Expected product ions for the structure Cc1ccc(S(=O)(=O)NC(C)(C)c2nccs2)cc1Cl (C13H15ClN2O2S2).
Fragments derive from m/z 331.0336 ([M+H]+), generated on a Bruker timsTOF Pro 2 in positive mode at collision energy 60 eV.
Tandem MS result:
86.0070 15
98.0070 20
126.0377 100
Collision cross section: 172.6
